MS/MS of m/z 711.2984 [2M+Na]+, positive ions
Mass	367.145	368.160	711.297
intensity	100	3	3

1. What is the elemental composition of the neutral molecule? C19H21FN2O3
2. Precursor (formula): C38H42F2N4NaO6+
3. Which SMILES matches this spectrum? COc1cc(OC)cc(C(=O)Nc2c(F)cccc2N2CCCC2)c1
4. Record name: N-[2-fluoro-6-(pyrrolidin-1-yl)phenyl]-3,5-dimethoxybenzamide
5. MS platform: Bruker timsTOF Pro 2
6. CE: 20/40/60 eV combined
7. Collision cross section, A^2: 269.6
